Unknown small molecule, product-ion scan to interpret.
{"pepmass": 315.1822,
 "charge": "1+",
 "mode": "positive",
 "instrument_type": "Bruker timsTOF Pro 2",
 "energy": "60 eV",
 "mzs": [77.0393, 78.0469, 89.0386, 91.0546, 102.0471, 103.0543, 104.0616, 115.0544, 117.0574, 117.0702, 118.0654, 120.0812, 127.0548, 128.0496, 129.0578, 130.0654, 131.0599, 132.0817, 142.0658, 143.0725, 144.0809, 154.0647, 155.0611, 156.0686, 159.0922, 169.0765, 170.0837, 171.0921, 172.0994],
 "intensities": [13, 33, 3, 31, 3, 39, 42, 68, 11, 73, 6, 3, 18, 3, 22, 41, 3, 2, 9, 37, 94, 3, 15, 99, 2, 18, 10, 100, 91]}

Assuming [M+H]+, what neutral mass results? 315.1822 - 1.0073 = 314.1749 Da.
10 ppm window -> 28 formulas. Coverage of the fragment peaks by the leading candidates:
C17H22N4O2 +2.1 ppm, 100%
C10H19FN10O +7.0 ppm, 95%
C12H20F2N8 -9.5 ppm, 82%
The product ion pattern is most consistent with C17H22N4O2 (mass error +2.1 ppm, RDBE 9).
Interpreting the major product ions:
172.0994 C11H12N2+, loss of C6H11N2O2
171.0921 C11H11N2+, loss of C6H12N2O2
156.0686 C10H8N2+, loss of C7H15N2O2
117.0702 C9H9+, loss of C8H14N4O2
115.0544 C9H7+, loss of C8H16N4O2
Which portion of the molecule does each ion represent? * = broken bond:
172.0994 *Cc1ccc(-n2ccnc2)cc1C
171.0921 *Cc1ccc(-n2ccnc2)cc1C
156.0686 *c1ccc(-n2ccnc2)cc1C
ID: COC1CC(C(N)=O)N(Cc2ccc(-n3ccnc3)cc2C)C1  FORMULA: C17H22N4O2
